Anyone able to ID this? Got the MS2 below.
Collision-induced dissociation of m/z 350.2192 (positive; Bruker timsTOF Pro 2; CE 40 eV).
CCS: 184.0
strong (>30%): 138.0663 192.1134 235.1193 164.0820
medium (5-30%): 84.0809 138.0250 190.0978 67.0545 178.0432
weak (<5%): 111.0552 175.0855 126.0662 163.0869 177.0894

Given [M+H]+, one obtains M = 350.2192 - 1.0073 = 349.2119 Da.
The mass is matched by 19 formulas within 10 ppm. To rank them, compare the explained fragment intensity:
C17H27N5O3 +1.5 ppm, 96%
C22H27N3O -10.0 ppm, 78%
C15H24FN9 -5.6 ppm, 76%
C17H27F4N3 -6.3 ppm, 74%
m/z 235.1193 cannot arise from C22H27N3O, but from C17H27N5O3 it is readily C11H15N4O2+.
Most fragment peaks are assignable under C17H27N5O3, so it is kept (+1.5 ppm, RDBE 7).
Breaking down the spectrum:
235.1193 C11H15N4O2+, loss of C6H13NO
192.1134 C10H14N3O+, loss of C7H14N2O2
164.0820 C8H10N3O+, loss of C9H18N2O2
138.0663 C6H8N3O+, loss of C11H20N2O2
84.0809 C5H10N+, loss of C12H18N4O3; tetrahydropyridinium (piperidine type)
Likely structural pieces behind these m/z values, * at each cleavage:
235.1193 *C(=O)NC1CCN(c2nccn(C)c2=O)CC1
192.1134 *C1CCN(c2nccn(C)c2=O)CC1
Annotation: COC1(CNC(=O)NC2CCN(c3nccn(C)c3=O)CC2)CCC1, C17H27N5O3
